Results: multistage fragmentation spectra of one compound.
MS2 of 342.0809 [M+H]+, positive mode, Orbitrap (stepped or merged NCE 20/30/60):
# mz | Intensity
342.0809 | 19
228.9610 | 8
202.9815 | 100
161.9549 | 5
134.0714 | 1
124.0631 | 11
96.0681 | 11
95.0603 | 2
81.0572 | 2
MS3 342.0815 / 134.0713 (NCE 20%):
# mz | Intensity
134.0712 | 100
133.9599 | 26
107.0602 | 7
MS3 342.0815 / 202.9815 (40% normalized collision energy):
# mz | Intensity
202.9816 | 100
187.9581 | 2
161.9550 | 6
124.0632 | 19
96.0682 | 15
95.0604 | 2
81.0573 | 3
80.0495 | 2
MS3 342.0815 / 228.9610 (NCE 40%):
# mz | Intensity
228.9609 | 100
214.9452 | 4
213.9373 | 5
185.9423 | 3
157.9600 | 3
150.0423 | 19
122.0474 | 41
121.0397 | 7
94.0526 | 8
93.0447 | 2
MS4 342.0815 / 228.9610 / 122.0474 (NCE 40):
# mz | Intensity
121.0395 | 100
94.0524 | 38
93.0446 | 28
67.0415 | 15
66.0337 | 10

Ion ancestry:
C14H21BrN3O2+, minus C7H13BrO2 gives C7H8N3+
C14H21BrN3O2+, minus C8H13NO gives C6H8BrN2O+
C14H21BrN3O2+, minus C7H15N gives C7H6BrN2O2+, minus CBrO gives C6H6N2O+
Formula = C14H20BrN3O2
Name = 1-(5-bromo-1-methyl-2-oxo-1,2-dihydropyridin-4-yl)-3-{[1-(propan-2-yl)cyclopropyl]methyl}urea
Smiles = CC(C)C1(CNC(=O)Nc2cc(=O)n(C)cc2Br)CC1
